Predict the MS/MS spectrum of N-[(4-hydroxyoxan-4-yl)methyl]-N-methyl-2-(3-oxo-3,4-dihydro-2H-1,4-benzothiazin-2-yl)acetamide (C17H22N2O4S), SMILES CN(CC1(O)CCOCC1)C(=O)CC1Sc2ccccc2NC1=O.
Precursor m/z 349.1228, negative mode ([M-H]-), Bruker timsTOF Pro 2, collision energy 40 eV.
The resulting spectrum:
Peak m/z: 124.0228, 134.0072, 148.0231, 150.0024, 160.0232, 203.0660, 231.0607, 349.1215
norm. int.: 88, 100, 20, 18, 13, 24, 5, 11
CCS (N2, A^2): 184.5
